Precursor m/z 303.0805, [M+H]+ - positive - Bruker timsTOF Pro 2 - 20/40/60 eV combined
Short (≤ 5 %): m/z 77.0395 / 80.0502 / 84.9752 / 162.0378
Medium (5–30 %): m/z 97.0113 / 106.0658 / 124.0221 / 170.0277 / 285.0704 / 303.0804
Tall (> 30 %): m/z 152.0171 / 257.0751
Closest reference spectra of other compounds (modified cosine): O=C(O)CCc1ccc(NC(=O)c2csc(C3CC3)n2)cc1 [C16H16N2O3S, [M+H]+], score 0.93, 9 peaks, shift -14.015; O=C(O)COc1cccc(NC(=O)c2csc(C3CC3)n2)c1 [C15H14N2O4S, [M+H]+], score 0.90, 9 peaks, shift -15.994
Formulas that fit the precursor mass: C8H20ClN4O2PS (-0.3 ppm), C15H14N2O3S (+2.4 ppm), C17H12F2O3 (-7.4 ppm); 58 CHNOPSFCl formulas within 10 ppm
Top-ranked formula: C15H14N2O3S
Annotate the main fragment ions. 285.0704 C15H13N2O2S+, 257.0751 C14H13N2OS+, 152.0171 C7H6NOS+, 124.0221 C6H6NS+, 106.0658 C7H8N+
Total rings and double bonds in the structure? 10
Enter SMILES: c1(C2CC2)nc(C(=O)Nc2cccc(CC(=O)O)c2)cs1
